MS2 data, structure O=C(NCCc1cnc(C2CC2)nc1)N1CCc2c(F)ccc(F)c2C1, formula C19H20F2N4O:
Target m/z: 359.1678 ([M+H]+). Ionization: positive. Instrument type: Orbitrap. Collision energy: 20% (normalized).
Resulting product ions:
s (over 30%): m/z 190.0974 / 359.1671
m (5 to 30%): m/z 147.0916 / 170.0775
w (up to 5%): m/z 142.1225 / 192.1130
